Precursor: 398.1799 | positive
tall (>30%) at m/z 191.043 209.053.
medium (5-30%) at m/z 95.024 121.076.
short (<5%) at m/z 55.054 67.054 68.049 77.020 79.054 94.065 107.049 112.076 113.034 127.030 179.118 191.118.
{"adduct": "[M+H]+", "formula": "C18H22F3N5O2", "precursor_ion": "C18H23F3N5O2+", "fragments": "191.043 C7H6F3N2O+; 121.076 C7H9N2+; 95.024 C4H3N2O+; 94.065 C6H8N+; 79.054 C6H7+", "smiles": "CC(C)c1nnc(C23CCC2CCN3C(=O)c2ccn(CCC(F)(F)F)n2)o1", "instrument": "Orbitrap ID-X", "collision_energy": "NCE 60%"}
